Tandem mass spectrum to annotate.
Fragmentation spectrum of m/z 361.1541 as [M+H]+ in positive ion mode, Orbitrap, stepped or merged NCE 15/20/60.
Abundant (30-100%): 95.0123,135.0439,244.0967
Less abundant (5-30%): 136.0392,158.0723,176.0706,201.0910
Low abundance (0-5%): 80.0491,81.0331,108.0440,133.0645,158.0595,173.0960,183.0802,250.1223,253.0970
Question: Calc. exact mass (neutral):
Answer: 360.1474
Question: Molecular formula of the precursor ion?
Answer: C22H21N2O3+
Question: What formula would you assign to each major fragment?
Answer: 253.0970 C15H13N2O2+, 244.0967 C14H14NO3+, 176.0706 C10H10NO2+, 136.0392 C7H6NO2+, 95.0123 C5H3O2+
Question: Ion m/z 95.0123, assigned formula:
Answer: C5H3O2+
Question: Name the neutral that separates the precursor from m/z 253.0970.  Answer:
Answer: C7H8O
Question: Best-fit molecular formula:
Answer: C22H20N2O3
Question: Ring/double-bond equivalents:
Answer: 14
Question: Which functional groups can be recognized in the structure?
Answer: amide, methoxy, benzene ring, indole, furan
Question: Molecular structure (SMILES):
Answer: COc1ccc(C(CNC(=O)c2ccco2)c2c[nH]c3ccccc23)cc1
